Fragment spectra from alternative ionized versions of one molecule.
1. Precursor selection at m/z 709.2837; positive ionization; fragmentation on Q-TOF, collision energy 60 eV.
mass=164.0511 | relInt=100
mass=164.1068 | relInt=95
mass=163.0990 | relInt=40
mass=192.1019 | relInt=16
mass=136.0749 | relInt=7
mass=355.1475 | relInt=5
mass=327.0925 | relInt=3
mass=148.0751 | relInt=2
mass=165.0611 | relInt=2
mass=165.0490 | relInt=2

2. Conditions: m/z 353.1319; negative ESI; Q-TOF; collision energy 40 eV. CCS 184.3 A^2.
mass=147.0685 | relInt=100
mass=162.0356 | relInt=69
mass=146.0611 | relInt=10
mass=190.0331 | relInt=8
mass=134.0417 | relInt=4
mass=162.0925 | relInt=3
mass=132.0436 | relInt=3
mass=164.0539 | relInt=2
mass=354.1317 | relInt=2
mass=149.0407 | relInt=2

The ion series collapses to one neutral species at 354.1382 from 709.2837 as [2M+H]+, 354.1392 from 353.1319 as [M-H]-.
1. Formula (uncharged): C20H19FN2O3
2. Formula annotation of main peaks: from the [2M+H]+ precursor, 192.1019 C11H14NO2+, 164.1068 C10H14NO+, 164.0511 C9H7FNO+, 136.0749 C8H10NO+
3. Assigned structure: COc1ccc2c(c1)CCCN2C(=O)C1CC(=O)Nc2cc(F)ccc21
